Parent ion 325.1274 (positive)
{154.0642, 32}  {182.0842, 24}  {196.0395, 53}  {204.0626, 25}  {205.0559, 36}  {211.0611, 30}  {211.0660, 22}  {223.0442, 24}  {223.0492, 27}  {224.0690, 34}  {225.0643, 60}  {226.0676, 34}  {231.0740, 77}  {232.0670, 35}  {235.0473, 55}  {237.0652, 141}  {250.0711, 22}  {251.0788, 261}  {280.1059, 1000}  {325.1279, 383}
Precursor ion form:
[M+H]+
So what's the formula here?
C15H15F3N4O
MS2 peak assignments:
280.1059 C14H13F3N3+, 251.0788 C13H10F3N2+, 237.0652 C12H8F3N2+, 235.0473 C12H6F3N2+, 232.0670 C12H8F2N3+, 225.0643 C11H8F3N2+, 224.0690 C12H9F3N+, 205.0559 C11H7F2N2+
What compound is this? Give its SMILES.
c1c(C(F)(F)F)nc2ccccc2c1N1CCNC(C(N)=O)C1
Instrument:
Bruker timsTOF Pro 2
CE:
20/40/60 eV combined
CCS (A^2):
172.9
